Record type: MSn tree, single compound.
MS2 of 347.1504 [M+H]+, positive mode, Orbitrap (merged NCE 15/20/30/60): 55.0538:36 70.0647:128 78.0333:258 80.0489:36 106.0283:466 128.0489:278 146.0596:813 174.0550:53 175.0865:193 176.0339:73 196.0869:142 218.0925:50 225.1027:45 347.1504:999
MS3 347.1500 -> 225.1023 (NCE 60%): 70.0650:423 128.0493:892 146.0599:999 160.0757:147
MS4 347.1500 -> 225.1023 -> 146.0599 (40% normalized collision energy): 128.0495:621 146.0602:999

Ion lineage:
C20H19N4O2+ -(C6H6N2O)-> C14H13N2O+ -(C5H5N)-> C9H8NO+
formula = C20H18N4O2
smiles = O=C(NC1CCN(C(=O)c2ccncc2)C1)c1ccc2ccccc2n1
